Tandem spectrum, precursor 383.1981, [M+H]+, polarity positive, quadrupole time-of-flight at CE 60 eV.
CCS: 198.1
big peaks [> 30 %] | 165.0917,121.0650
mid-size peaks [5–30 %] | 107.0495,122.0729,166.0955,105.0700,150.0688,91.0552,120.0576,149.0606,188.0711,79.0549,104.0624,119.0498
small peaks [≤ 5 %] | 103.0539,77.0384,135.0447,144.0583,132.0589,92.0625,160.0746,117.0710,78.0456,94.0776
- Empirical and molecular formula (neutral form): C22H26N2O4
- What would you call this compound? N-[(4,5-dimethoxy-2-methylphenyl)methyl]-N-methyl-2-oxo-2,3,4,5-tetrahydro-1H-1-benzazepine-7-carboxamide
- Molecular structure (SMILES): COc1cc(C)c(CN(C)C(=O)c2ccc3c(c2)CCCC(=O)N3)cc1OC
